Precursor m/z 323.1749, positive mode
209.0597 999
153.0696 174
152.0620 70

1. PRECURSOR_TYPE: [M+H]+
2. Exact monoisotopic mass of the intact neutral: 322.1681
3. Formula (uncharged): C20H22N2O2
4. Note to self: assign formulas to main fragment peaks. 209.0597 C14H9O2+; 153.0696 C12H9+; 152.0620 C12H8+
5. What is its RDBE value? 11
6. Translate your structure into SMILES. CCN1CCN(C(=O)c2ccccc2C(=O)c2ccccc2)CC1
7. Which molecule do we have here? {2-[(4-ethyl-1-piperazinyl)carbonyl]phenyl}(phenyl)methanone
8. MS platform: Orbitrap ID-X
9. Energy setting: NCE 60%
